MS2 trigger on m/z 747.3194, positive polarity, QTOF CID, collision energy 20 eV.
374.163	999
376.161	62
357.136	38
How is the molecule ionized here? [2M+H]+. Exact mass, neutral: 373.1557. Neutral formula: C20H24ClN3O2. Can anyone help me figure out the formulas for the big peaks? 374.163 C20H25ClN3O2+.
